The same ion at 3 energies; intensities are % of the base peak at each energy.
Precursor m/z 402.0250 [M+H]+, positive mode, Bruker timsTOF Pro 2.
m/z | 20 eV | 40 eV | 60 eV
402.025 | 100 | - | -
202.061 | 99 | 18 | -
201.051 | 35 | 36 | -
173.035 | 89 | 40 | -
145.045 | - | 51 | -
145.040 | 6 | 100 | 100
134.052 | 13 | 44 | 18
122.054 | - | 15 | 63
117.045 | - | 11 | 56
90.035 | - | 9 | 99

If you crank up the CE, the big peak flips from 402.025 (C18H14BrFN3O2+) to 145.040 (C8H5N2O+).
1. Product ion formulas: 202.061 C10H8N3O2+, 173.035 C9H5N2O2+, 145.040 C8H5N2O+, 134.052 C9H7F+, 122.054 C8H7F+, 117.045 C7H5N2+
2. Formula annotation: C18H13BrFN3O2
3. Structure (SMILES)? O=C(NC1CC1c1ccc(Br)c(F)c1)c1n[nH]c(=O)c2ccccc12
